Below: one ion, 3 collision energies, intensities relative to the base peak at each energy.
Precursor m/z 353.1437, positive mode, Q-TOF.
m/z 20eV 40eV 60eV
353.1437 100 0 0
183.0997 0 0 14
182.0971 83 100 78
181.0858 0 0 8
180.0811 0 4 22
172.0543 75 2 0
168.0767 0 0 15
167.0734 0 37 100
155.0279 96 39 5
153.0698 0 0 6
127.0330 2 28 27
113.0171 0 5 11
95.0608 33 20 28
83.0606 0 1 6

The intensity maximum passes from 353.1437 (C19H21N4OS+) at low energy to 167.0734 (C12H9N+) at high energy.
adduct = [M+H]+
fragments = 182.0971 C13H12N+; 180.0811 C13H10N+; 172.0543 C6H10N3OS+; 167.0734 C12H9N+; 155.0279 C6H7N2OS+; 127.0330 C5H7N2S+; 113.0171 C4H5N2S+
formula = C19H20N4OS
smiles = CC(NC(=O)CSc1nccn1C)c1ccc(-c2ccncc2)cc1
name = 2-[(1-methyl-1H-imidazol-2-yl)sulfanyl]-N-{1-[4-(pyridin-4-yl)phenyl]ethyl}acetamide
